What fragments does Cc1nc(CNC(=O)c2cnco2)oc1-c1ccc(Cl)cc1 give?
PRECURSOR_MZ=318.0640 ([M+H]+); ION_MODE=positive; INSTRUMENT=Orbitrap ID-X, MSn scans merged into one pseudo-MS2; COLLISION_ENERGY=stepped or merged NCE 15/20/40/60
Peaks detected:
ABUNDANT (over 30%): 206.0369 [C11H9ClNO+]; 137.0151; 102.0463
LESS ABUNDANT (5 to 30%): 318.0642 [C15H13ClN3O3+]; 129.0446; 119.0490; 91.0541; 75.0228 [C6H3+]
